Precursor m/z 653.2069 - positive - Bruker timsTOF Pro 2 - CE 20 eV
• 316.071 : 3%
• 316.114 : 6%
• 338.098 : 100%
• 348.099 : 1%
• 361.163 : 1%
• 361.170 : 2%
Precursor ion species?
[2M+Na]+
MolecularFormula:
C15H16F3NO3
Sum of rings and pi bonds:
7
